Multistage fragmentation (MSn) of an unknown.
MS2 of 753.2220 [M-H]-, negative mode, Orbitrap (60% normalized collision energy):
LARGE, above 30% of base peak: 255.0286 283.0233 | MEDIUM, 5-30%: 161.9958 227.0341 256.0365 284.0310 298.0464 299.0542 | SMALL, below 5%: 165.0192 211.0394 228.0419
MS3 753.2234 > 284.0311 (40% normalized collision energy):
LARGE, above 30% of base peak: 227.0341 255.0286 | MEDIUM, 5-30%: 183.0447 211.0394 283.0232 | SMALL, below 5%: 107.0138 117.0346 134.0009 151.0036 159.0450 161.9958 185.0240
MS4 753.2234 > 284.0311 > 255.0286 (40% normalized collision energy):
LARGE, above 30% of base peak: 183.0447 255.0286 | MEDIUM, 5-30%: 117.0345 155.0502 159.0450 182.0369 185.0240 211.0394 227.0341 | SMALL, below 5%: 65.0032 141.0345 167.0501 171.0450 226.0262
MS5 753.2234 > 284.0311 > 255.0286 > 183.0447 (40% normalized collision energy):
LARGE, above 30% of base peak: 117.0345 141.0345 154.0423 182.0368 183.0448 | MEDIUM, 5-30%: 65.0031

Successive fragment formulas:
C34H41O19- -(C19H33O13)-> C15H8O6- -(CHO)-> C14H7O5-
FORMULA	C34H42O19
CLASS	Flavonoids / Flavonoid glycosides
NP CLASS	Shikimates and Phenylpropanoids; Flavonoids
SMILES	COc1cc(O)c2c(=O)c(OC3OC(COC4OC(C)C(O)C(OC5OC(C)C(O)C(O)C5O)C4O)C(O)C(O)C3O)c(-c3ccc(O)cc3)oc2c1
NAME	Catharticin
REPORTED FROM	Rhamnus thymifolius, Rhamnus disperma, Rhamnus cathartica
